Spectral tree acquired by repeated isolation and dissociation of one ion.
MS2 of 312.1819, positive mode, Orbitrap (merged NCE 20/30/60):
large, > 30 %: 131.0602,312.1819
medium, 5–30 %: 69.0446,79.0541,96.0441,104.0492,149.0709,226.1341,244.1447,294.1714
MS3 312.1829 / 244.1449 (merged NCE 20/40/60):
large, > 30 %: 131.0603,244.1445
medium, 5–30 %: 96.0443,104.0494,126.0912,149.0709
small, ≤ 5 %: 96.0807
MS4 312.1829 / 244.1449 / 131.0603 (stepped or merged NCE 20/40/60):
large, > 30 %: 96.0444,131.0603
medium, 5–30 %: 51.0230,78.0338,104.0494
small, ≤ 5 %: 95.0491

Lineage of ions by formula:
C17H22N5O+, minus C3H4N2 gives C14H18N3O+, minus C6H11NO gives C8H7N2+
- By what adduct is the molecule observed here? [M+H]+
- What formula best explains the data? C17H21N5O
- Suggested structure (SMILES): c1cccc2cc(CNC3CC(Cn4cccn4)CC3O)nn12
